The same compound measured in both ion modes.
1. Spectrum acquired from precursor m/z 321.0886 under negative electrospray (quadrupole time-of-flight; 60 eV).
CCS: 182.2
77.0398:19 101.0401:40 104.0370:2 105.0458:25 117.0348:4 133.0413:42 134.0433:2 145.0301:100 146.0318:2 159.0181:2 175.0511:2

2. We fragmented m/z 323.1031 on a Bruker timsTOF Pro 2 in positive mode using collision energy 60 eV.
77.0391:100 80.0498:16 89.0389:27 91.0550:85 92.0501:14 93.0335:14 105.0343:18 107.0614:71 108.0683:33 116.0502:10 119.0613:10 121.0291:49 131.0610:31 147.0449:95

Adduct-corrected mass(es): 322.0959 from 321.0886 as [M-H]-; 322.0958 from 323.1031 as [M+H]+.
1. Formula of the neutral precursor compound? C18H14N2O4
2. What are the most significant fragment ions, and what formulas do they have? from the [M+H]+ precursor, 147.0449 C9H7O2+, 131.0610 C8H7N2+, 107.0614 C6H7N2+, 105.0343 C7H5O+, 77.0391 C6H5+
3. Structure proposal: CC(=O)Nc1ccc(NC(=O)c2cc(=O)c3ccccc3o2)cc1
4. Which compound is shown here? N-(4-acetamidophenyl)-4-oxo-4H-chromene-2-carboxamide
